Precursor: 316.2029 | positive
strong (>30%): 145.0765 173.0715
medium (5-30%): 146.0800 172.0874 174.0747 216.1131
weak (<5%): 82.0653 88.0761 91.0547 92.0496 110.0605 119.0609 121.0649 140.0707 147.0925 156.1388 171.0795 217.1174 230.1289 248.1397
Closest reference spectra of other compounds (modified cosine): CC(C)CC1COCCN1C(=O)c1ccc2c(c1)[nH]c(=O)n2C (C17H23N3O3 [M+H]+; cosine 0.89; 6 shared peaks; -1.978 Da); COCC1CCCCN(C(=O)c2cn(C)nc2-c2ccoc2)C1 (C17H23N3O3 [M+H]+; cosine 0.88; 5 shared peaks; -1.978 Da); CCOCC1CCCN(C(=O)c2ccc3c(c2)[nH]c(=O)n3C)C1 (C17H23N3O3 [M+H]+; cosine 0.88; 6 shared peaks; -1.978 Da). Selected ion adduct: [M+H]+. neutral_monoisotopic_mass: 315.1947. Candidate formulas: C11H25N9S (+0.8 ppm), C8H26FN9OS (-2.8 ppm), C18H25N3O2 (+3.0 ppm); 19 CHNOPSFCl formulas within 10 ppm. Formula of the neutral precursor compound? C18H25N3O2. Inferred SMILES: COCCN(Cc1cc(=O)n2cc(C)ccc2n1)C1CCCC1. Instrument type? Bruker timsTOF Pro 2. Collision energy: 40 eV. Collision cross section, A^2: 177.1.
